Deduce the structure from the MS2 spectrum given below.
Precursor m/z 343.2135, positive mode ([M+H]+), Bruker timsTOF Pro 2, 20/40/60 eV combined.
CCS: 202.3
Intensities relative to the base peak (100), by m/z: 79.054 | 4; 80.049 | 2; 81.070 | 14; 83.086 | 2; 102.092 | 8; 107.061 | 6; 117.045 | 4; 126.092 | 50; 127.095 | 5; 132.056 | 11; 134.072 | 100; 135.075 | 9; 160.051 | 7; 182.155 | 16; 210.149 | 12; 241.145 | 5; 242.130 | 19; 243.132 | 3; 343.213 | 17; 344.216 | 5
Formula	C19H26N4O2
Name	4-(2,2-dimethylpropanamido)-N-(2H-indazol-6-yl)cyclohexane-1-carboxamide
Smiles	CC(C)(C)C(=O)NC1CCC(C(=O)Nc2ccc3c[nH]nc3c2)CC1
